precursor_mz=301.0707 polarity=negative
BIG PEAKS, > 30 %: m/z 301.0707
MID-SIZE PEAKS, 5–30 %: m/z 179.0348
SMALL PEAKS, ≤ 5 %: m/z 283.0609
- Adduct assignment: [M-H]-
- Deduce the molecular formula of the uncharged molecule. C16H14O6
- Major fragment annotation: 179.0348 C9H7O4-
- Count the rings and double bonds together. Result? 10
- Detected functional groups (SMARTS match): phenol; alcohol; benzene ring
- SMILES: Oc1cc2c(cc1O)C1c3ccc(O)c(O)c3OCC1(O)C2
- Any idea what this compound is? Hematoxylin
- Reported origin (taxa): Haematoxylum campechianum, Haematoxylum brasiletto
- Which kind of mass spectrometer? Orbitrap ID-X
- Energy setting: NCE 20
